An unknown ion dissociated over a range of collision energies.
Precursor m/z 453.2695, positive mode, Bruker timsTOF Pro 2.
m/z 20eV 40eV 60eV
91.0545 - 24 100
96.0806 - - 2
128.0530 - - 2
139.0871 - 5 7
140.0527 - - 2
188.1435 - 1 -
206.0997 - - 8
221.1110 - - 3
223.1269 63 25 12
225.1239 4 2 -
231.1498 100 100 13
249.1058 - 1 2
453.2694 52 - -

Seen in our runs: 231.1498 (C14H19N2O+) tops the low-energy scan, 91.0545 (C7H7+) tops the high-energy scan.
adduct	[M+H]+
fragments	231.1498 C14H19N2O+; 223.1269 C12H19N2S+; 91.0545 C7H7+
formula	C26H36N4OS
smiles	CC(NC(=O)N1CCC(c2nc3c(s2)CCCC3)CC1)C1CCN(Cc2ccccc2)C1
